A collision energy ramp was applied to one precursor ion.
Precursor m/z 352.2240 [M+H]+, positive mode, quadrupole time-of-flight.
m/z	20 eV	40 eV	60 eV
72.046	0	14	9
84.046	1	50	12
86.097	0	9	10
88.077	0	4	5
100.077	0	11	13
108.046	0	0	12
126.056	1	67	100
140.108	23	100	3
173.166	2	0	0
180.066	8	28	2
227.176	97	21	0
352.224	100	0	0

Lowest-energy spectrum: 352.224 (C18H30N3O4+) on top. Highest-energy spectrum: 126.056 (C6H8NO2+) on top.
1. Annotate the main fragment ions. 227.176 C12H23N2O2+; 180.066 C9H10NO3+; 140.108 C8H14NO+; 126.056 C6H8NO2+; 108.046 C6H6NO+; 100.077 C5H10NO+; 84.046 C4H6NO+; 72.046 C3H6NO+
2. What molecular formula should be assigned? C18H29N3O4
3. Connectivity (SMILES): Cc1cc(O)cc(=O)n1CCC(=O)NCC(C(C)C)N1CCOCC1
